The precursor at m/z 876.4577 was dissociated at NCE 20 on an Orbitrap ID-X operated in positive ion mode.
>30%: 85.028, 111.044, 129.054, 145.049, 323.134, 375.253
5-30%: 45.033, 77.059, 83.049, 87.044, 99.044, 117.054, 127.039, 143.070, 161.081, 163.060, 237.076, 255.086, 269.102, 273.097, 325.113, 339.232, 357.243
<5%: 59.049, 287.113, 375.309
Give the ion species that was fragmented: [M+NH4]+. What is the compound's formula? C42H66O18. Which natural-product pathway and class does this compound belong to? Terpenoids; Steroids. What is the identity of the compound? Thevetin B. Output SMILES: COC1C(O)C(OC2CCC3(C)C(CCC4C3CCC3(C)C(C5=CC(=O)OC5)CCC43O)C2)OC(C)C1OC1OC(COC2OC(CO)C(O)C(O)C2O)C(O)C(O)C1O. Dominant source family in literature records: Apocynaceae.
